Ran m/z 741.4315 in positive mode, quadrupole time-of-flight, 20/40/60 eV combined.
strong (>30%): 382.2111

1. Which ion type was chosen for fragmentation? [2M+Na]+
2. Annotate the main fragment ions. 382.2111 C20H29N3NaO3+
3. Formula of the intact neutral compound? C20H29N3O3
4. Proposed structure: COCC1(C(=O)Nc2cccc(CC(=O)N3CCN(C)CC3)c2)CCC1
